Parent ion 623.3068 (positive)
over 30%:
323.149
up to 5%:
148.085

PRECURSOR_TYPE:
[2M+Na]+
Determine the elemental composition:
C16H20N4O2
Identity:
N-(5-ethyl-1-methyl-1H-pyrazol-3-yl)-2,3,4,5-tetrahydro-1,4-benzoxazepine-5-carboxamide
What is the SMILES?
CCc1cc(NC(=O)C2NCCOc3ccccc32)nn1C
MS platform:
Bruker timsTOF Pro 2
Which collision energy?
40 eV
CCS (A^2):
249.9
